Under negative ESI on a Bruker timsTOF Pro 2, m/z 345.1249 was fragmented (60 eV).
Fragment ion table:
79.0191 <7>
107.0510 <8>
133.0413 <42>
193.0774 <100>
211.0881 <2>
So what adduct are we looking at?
[M-H]-
Formula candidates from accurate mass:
C21H18N2O3 (+1.3 ppm), C9H18F4N8S (+3.0 ppm), C17H22F3O2P (+3.5 ppm), C15H26ClF3OS (-6.7 ppm), C12H21F3N2O6 (-8.7 ppm); 78 CHNOPSFCl formulas within 10 ppm
MolecularFormula:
C21H18N2O3
Formula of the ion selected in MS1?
C21H17N2O3-
Annotate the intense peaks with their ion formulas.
193.0774 C13H9N2-, 133.0413 C7H5N2O-, 107.0510 C7H7O-, 79.0191 C5H3O-
What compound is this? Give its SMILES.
O=C(Nc1ccccc1NC(=O)c1ccoc1C1CC1)c1ccccc1
Name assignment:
N-(2-benzamidophenyl)-2-cyclopropylfuran-3-carboxamide
